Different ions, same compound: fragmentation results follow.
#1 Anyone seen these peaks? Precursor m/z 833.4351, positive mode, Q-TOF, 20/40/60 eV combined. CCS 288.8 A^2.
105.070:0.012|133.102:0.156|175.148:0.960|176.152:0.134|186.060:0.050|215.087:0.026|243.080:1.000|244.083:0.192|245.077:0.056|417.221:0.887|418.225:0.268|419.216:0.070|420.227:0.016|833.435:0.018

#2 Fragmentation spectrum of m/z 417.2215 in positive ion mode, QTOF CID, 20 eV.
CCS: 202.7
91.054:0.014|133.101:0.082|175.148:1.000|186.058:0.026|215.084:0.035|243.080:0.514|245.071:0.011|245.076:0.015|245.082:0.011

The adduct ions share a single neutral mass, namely 416.2139 from 833.4351 as [2M+H]+, 416.2142 from 417.2215 as [M+H]+.
{"formula": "C23H32N2O3S", "fragments": "from the [M+H]+ precursor, 215.084 C9H15N2O2S+, 175.148 C13H19+, 133.101 C10H13+", "smiles": "Cc1ccc(S(C)(=O)=O)cc1NC(=O)CNC(c1ccc(C(C)C)cc1)C(C)C"}
